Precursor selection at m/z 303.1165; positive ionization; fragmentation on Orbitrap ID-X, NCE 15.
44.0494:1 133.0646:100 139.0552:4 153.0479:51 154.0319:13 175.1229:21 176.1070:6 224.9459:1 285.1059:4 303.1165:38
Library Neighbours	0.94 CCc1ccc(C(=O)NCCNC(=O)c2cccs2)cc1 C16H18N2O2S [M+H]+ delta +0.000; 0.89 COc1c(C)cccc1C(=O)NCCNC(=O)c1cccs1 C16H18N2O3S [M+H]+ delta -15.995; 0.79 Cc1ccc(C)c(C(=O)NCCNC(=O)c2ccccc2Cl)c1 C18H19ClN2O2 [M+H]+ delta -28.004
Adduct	[M+H]+
Formula	C16H18N2O2S
Groups	amide; benzene ring; thiophene
Name	N-(2-{[(3,4-dimethylphenyl)carbonyl]amino}ethyl)thiophene-2-carboxamide
Smiles	Cc1ccc(C(=O)NCCNC(=O)c2cccs2)cc1C
